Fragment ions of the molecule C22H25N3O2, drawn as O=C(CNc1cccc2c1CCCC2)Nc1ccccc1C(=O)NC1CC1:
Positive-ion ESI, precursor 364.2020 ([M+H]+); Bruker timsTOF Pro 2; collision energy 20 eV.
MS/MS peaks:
Peak;Mass;Relative;assignment
1;120.0448;124;C7H6NO+
2;147.1047;23;C10H13N+
3;148.0392;22;C8H6NO2+
4;160.1127;610;C11H14N+
5;177.1030;301;C10H13N2O+
6;307.1447;999;C19H19N2O2+
7;364.2021;52;C22H26N3O2+
CCS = 193.2
